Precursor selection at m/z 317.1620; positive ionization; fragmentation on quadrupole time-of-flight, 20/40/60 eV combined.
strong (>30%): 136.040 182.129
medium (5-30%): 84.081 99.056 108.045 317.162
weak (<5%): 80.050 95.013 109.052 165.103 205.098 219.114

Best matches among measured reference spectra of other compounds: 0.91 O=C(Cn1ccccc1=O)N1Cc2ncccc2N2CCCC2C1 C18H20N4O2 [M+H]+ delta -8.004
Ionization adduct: [M+H]+
Candidate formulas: C13H27ClF2N2S (-1.4 ppm), C16H20N4O3 (+3.7 ppm), C12H25FO8 (+4.4 ppm), C13H24N4O3S (-6.9 ppm), C10H21N8O2P (+7.0 ppm); 35 CHNOPSFCl formulas within 10 ppm
Candidate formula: C16H20N4O3
IHD? 9
SMILES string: Cc1nc(O)ccc1C(=O)NC1CCCC1Oc1cnn(C)c1
